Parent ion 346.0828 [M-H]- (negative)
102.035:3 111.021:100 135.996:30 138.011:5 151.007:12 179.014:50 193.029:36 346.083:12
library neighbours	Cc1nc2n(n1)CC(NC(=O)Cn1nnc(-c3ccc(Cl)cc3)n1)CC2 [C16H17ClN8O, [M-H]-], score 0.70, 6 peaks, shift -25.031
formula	C14H14ClN7O2
smiles	C(=O)(Cn1nnc(-c2ccc(Cl)cc2)n1)NC(C)c1nc(C)no1
name	2-[5-(4-chlorophenyl)-2H-1,2,3,4-tetrazol-2-yl]-N-[1-(3-methyl-1,2,4-oxadiazol-5-yl)ethyl]acetamide
instrument	Bruker timsTOF Pro 2
collision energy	20 eV
ccs	187.4
